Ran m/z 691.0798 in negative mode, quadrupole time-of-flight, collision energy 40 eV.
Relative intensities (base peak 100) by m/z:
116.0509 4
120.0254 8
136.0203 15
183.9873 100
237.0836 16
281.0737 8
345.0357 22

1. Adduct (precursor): [2M-H]-
2. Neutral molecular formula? C16H11FN2O4S
3. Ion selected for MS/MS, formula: C32H21F2N4O8S2-
4. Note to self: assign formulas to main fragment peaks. 183.9873 C7H3FNO2S-; 120.0254 C7H3FN-; 116.0509 C8H6N-
5. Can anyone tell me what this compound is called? 1-(4-cyano-3-fluorobenzenesulfonyl)-2,3-dihydro-1H-indole-2-carboxylic acid
6. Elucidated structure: N#Cc1ccc(S(=O)(=O)N2c3ccccc3CC2C(=O)O)cc1F
